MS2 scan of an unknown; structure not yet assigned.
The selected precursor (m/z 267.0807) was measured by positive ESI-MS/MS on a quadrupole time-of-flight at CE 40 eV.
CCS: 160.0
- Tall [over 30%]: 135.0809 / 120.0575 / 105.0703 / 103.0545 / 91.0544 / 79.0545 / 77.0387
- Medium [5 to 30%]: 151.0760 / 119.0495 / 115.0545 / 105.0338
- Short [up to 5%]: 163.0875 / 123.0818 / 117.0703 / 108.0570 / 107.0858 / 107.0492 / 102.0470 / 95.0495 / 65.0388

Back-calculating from [M+H]+, 267.0807 - 1.0073 yields a neutral mass of 266.0734 Da.
32 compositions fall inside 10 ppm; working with C12H14N2O3S (+3.4 ppm; RDBE 7).
With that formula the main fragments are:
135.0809 C9H11O+, loss of C3H4N2O2S
120.0575 C8H8O+, loss of C4H7N2O2S
119.0495 C8H7O+, loss of C4H8N2O2S
115.0545 C9H7+, loss of C3H8N2O3S
105.0703 C8H9+, loss of C4H6N2O3S
103.0545 C8H7+, loss of C4H8N2O3S
91.0544 C7H7+, loss of C5H8N2O3S; benzyl/tropylium
79.0545 C6H7+, loss of C6H8N2O3S
77.0387 C6H5+, loss of C6H10N2O3S; phenyl
Which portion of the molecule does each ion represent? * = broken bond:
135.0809 *c1ccc(OC)c(CC)c1
105.0703 *c1ccc(*)c(CC)c1
103.0545 *c1ccc(*)c(CC)c1
The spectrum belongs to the C12H14N2O3S compound CCc1cc(S(=O)(=O)n2ccnc2)ccc1OC.
